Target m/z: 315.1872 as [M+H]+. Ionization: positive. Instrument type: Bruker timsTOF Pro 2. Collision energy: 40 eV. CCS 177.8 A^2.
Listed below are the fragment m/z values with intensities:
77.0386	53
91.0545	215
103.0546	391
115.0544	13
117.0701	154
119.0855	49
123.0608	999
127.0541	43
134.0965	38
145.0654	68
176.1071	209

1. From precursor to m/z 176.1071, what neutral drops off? C8H10FN
2. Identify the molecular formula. C19H23FN2O
3. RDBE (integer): 9
4. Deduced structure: CC(c1ccccc1F)N(C)C(=O)CCC(N)c1ccccc1
